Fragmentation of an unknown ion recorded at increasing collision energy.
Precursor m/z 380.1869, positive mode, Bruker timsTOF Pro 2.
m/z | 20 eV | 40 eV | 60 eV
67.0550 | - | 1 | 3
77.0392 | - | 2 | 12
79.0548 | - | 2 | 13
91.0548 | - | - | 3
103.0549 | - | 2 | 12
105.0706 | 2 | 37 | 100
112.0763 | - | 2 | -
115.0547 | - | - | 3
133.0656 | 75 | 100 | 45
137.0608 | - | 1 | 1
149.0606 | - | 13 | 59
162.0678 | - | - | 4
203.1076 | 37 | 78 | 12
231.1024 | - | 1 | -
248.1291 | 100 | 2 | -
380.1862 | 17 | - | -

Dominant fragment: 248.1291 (C14H18NO3+) at low energy, 105.0706 (C8H9+) at high energy.
ADDUCT	[M+H]+
FRAGMENTS	248.1291 C14H18NO3+; 203.1076 C13H15O2+; 149.0606 C9H9O2+; 133.0656 C9H9O+; 105.0706 C8H9+; 103.0549 C8H7+; 79.0548 C6H7+; 77.0392 C6H5+
FORMULA	C23H25NO4
SMILES	c1c(C2(C(=O)NC3CCOc4ccccc43)CCCC2)ccc2c1OCCO2
